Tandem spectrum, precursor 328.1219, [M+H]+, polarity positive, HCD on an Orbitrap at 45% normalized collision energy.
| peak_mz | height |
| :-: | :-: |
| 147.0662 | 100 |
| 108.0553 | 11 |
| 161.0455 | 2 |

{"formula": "C16H17N5OS", "precursor_ion": "C16H18N5OS+", "fragments": "147.0662 C7H7N4+", "smiles": "CSc1ccc(NC(=O)CCNc2cnc3cnccn23)cc1", "name": "3-({IMIDAZO[1,2-A]PYRAZIN-3-YL}AMINO)-N-[4-(METHYLSULFANYL)PHENYL]PROPANAMIDE"}
